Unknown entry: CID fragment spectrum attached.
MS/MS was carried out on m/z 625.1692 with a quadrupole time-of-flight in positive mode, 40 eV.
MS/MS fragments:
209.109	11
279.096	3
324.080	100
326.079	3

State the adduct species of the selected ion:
[2M+Na]+
Q: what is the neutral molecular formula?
C14H20ClNO2S
Translate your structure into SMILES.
CCCC1(O)CCN(C(=O)c2scc(C)c2Cl)CC1
